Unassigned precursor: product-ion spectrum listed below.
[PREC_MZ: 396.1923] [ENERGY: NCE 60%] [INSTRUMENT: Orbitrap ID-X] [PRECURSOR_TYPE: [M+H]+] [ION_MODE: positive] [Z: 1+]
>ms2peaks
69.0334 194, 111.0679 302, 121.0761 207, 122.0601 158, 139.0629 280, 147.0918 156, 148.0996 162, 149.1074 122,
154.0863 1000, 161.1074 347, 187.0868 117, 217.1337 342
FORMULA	C22H25N3O4
SMILES	COc1cc(NC(=O)Nc2ccc3c(c2)CCCN3C(=O)C2CC2)cc(OC)c1
